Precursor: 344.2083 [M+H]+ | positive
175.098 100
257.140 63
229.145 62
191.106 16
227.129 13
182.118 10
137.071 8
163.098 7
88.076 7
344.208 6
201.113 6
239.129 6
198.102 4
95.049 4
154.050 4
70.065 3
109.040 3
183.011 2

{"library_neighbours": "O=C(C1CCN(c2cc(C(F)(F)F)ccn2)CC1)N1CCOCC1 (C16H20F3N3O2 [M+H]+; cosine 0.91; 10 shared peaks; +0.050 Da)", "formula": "C18H25N5O2", "neutral_losses": "C4H9NO (morpholine) to 257.140", "smiles": "CCc1c[nH]c2ncnc(N3CCC(C(=O)N4CCOCC4)CC3)c12", "instrument": "Orbitrap ID-X", "collision_energy": "NCE 45"}
